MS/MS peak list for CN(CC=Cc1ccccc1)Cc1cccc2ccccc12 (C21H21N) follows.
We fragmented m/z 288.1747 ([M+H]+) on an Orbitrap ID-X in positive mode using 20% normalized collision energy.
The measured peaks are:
117.0694/1000 C9H9+
141.0694/325 C11H9+
170.0961/30 C12H12N+
288.1745/136 C21H22N+
